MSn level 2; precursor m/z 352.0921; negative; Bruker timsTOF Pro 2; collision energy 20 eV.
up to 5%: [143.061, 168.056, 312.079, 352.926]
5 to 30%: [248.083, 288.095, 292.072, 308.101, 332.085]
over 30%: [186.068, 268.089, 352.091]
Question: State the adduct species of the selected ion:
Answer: [M-H]-
Question: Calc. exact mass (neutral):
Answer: 353.0987
Question: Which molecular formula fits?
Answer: C16H14F3N3O3
Question: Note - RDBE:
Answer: 10
Question: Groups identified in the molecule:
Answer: carboxylic acid; amide; benzene ring; pyrrolidine; pyrazole; trifluoromethyl
Question: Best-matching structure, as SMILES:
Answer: O=C(O)C1CN(C(=O)c2cc(-c3ccccc3)[nH]n2)CC1C(F)(F)F
